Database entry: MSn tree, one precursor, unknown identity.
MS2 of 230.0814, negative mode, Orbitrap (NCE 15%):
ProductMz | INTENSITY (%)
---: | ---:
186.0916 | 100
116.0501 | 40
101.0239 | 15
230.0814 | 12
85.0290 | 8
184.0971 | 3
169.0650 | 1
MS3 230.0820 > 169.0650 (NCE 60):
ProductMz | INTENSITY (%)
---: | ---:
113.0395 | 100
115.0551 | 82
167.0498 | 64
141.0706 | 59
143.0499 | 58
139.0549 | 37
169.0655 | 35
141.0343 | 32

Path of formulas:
C13H12NO3- -(CH3NO2)-> C12H9O-
Selected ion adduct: [M-H]-
Identify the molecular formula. C13H13NO3
Which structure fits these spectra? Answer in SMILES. O=C(O)C1(C(=O)N2Cc3ccccc3C2)CC1
